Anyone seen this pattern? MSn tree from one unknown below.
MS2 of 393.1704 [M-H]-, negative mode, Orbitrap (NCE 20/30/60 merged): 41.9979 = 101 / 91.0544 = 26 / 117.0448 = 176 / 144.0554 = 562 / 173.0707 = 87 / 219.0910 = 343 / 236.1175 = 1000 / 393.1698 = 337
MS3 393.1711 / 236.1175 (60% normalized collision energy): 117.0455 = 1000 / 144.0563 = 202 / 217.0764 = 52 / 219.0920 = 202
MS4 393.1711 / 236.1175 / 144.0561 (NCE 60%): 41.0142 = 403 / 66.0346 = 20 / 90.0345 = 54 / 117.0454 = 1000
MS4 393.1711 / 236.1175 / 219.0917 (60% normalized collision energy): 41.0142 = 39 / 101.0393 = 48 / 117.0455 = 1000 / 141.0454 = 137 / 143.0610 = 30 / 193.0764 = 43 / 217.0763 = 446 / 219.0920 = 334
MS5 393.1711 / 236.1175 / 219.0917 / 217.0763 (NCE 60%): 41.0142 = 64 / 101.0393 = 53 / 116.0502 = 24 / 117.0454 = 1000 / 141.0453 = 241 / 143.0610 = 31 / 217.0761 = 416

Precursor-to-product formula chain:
C25H21N4O-, minus C10H7NO gives C15H14N3-, minus C7H8 gives C8H6N3-
C25H21N4O-, minus C10H7NO gives C15H14N3-, minus H3N gives C15H11N2-, minus H2 gives C15H9N2-
Formula	C25H22N4O
Smiles	C(=O)(Cn1ccc2ccccc21)NC(Cc1ccccc1)c1nc2ccccc2[nH]1
